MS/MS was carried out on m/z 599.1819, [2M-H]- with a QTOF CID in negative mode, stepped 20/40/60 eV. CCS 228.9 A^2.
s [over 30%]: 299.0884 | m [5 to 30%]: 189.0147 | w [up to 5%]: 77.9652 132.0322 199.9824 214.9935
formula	C13H17FN2O3S
fragments	199.9824 C7H3FNO3S-
smiles	C=C(C)CC(C)C(=O)Nc1ccc(F)c(S(N)(=O)=O)c1
name	N-(4-fluoro-3-sulfamoylphenyl)-2,4-dimethylpent-4-enamide
